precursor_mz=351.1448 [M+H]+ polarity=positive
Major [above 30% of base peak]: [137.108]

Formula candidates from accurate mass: C11H19F5N4O3 (-0.6 ppm), C19H18N4O3 (-1.0 ppm), C10H20FN8O3P (-1.4 ppm), C14H18F4N4O2 (+2.7 ppm), C12H15FN10O2 (+3.4 ppm); 74 CHNOPSFCl formulas within 10 ppm. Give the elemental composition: C14H18F4N4O2. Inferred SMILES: Cc1nn(C)c(C)c1C(C)c1nc(COCC(F)(F)C(F)F)no1. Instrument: Bruker timsTOF Pro 2. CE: 40 eV. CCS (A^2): 171.3.
